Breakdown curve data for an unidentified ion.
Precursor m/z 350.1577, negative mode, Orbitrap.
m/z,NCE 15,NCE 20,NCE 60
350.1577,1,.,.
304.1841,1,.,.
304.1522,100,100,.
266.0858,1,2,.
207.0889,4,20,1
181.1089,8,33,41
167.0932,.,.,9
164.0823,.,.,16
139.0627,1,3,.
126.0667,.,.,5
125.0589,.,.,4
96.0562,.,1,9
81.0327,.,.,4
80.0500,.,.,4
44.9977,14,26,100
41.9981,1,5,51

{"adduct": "[M+HCOO]-", "formula": "C13H19N7O2", "smiles": "c1(COC)nc2n(n1)CC(NC(=O)Nc1cnn(C)c1)CC2"}
